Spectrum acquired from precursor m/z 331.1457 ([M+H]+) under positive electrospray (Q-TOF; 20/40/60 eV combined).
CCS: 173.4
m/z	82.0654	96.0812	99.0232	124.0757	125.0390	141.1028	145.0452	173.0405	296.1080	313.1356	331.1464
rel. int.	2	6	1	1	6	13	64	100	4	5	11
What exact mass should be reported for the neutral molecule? 330.1380
Ion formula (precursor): C18H20FN2O3+
Q: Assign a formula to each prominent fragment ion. 313.1356 C18H18FN2O2+, 296.1080 C18H15FNO2+, 173.0405 C11H6FO+, 145.0452 C10H6F+, 141.1028 C7H13N2O+, 125.0390 C10H5+, 96.0812 C6H10N+
What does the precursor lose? H2O (water) to 313.1356
Write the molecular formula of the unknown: C18H19FN2O3
Which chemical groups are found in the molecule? amide, alcohol, benzene ring, piperidine, aryl fluoride
Suggested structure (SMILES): NC(=O)CC1(O)CCCN(C(=O)c2ccc(F)c3ccccc23)C1
